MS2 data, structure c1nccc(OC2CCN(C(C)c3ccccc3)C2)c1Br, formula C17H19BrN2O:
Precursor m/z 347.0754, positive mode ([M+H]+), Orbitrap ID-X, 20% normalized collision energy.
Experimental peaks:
<productMz>70.065 105.070 173.955 243.013 278.017 347.075</productMz>
<abundance>16 100 30 81 10 14</abundance>
